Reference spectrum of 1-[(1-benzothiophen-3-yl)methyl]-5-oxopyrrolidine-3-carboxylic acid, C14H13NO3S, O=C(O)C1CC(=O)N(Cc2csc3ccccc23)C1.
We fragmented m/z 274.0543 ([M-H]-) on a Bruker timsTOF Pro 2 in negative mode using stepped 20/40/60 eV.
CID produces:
	133.0120:26 C8H5S-
	135.0269:4 C8H7S-
	162.0386:19 C9H8NS-
	187.0580:5 C12H11S-
	188.0178:19 C10H6NOS-
	230.0644:28 C13H12NOS-
	244.0447:4 C13H10NO2S-
	274.0550:100 C14H12NO3S-
Collision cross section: 167.3
